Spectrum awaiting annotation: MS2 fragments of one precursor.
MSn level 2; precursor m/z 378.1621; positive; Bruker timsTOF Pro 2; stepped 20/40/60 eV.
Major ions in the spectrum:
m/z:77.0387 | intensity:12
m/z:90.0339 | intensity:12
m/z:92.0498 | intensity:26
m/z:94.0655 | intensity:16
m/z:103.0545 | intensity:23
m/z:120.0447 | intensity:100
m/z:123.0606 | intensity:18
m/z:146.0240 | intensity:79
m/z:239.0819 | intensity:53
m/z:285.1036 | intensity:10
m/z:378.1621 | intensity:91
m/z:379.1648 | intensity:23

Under [M+H]+, neutral M equals 378.1621 - 1.0073 = 377.1548 Da.
Candidate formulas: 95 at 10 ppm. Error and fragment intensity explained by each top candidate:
C19H21F2N3O3 -0.7 ppm, 94%
C14H22ClF2N7O +1.5 ppm, 94%
C13H22F2N7O2P +2.0 ppm, 94%
C22H20FN3O2 +2.3 ppm, 94%
C12H18F3N9O2 +3.4 ppm, 94%
Equally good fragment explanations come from C22H20FN3O2 and C19H21F2N3O3. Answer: C22H20FN3O2, with +2.3 ppm error and RDBE 14.
Assign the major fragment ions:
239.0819 C14H11N2O2+, loss of C8H10FN
146.0240 C8H4NO2+, loss of C14H17FN2
123.0606 C8H8F+, loss of C14H13N3O2
120.0447 C7H6NO+, loss of C15H15FN2O
103.0545 C8H7+, loss of C14H14FN3O2
94.0655 C6H8N+, loss of C16H13FN2O2
92.0498 C6H6N+, loss of C16H15FN2O2
90.0339 C6H4N+, loss of C16H17FN2O2
77.0387 C6H5+, loss of C16H16FN3O2; phenyl
Best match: O=C(Nc1ccccc1)Nc1ccc(C(=O)NCCc2cccc(F)c2)cc1 [C22H20FN3O2]
